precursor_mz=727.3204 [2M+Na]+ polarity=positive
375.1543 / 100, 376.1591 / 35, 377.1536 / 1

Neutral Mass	352.1648
Formula	C18H20N6O2
Precursor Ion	C36H40N12NaO4+
Fragments	375.1543 C18H20N6NaO2+
Instrument	Bruker timsTOF Pro 2
Collision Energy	20 eV
Ccs	259.2
